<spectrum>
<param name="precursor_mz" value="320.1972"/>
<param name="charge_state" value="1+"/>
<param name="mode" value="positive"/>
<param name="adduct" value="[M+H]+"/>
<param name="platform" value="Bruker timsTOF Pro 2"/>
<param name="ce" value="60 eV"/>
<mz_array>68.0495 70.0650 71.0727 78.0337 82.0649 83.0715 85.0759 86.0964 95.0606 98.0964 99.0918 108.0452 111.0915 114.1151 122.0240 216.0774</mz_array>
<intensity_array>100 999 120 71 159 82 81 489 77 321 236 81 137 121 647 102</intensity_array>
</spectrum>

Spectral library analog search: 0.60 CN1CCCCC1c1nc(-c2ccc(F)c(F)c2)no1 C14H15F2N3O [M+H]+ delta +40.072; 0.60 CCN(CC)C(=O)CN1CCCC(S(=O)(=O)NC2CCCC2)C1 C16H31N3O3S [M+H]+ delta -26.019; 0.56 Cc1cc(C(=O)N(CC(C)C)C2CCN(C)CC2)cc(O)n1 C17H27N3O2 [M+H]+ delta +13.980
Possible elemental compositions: C17H25N3O3 (+1.0 ppm), C15H30NO4P (-4.1 ppm), C17H28ClF2N (+6.5 ppm), C15H24F3N3O (+8.7 ppm); 16 CHNOPSFCl formulas within 10 ppm
Neutral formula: C17H25N3O3
Output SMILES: CN(C)C1(CNC(=O)c2ccc(C(=O)OC(C)(C)C)cn2)CC1
Assigned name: tert-butyl 6-({[1-(dimethylamino)cyclopropyl]methyl}carbamoyl)pyridine-3-carboxylate
